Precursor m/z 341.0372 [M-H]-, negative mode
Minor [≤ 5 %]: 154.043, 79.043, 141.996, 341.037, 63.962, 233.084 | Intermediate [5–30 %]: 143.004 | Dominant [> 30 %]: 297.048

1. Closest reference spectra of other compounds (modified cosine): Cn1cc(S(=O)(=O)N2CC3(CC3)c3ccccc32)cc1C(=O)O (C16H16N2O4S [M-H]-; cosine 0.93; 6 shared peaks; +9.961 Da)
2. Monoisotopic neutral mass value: 342.0441
3. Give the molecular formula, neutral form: C14H15ClN2O4S
4. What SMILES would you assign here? CCN(c1ccccc1Cl)S(=O)(=O)c1cc(C(=O)O)n(C)c1
5. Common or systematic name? 4-[(2-chlorophenyl)(ethyl)sulfamoyl]-1-methyl-1H-pyrrole-2-carboxylic acid
6. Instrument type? Bruker timsTOF Pro 2
7. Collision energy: 20/40/60 eV combined
8. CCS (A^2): 245.5
